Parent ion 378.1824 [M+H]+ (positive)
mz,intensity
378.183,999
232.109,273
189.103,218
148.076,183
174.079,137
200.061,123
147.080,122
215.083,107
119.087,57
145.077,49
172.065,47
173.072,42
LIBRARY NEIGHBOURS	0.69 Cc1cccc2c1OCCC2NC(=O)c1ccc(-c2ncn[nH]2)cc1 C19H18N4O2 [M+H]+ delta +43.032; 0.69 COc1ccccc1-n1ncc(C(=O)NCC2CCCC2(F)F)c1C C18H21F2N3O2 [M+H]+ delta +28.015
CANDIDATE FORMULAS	C22H23N3O3 (+3.1 ppm), C22H26ClF2N (+7.8 ppm), C14H30F3N3OS2 (-8.3 ppm); 70 CHNOPSFCl formulas within 10 ppm
FORMULA	C22H23N3O3
FRAGMENTS	232.109 C12H14N3O2+; 189.103 C11H13N2O+; 148.076 C9H10NO+
SMILES	O=C(NC1CCOc2c(C)cccc21)c1cnn(-c2ccccc2OC)c1C
INSTRUMENT	Bruker timsTOF Pro 2
COLLISION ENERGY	20/40/60 eV combined
CCS	199.2
